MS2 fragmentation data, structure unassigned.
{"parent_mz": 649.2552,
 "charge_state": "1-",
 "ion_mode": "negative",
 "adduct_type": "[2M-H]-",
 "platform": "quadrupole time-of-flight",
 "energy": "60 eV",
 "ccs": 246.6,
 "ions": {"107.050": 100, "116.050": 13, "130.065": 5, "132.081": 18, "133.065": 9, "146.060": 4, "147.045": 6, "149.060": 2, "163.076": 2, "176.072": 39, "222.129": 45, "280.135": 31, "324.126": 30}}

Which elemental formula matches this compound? C19H19NO4
Q: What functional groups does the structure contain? carboxylic acid, amide, benzene ring
Deduced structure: Cc1cccc(OCC(=O)N2CC(CC(=O)O)c3ccccc32)c1
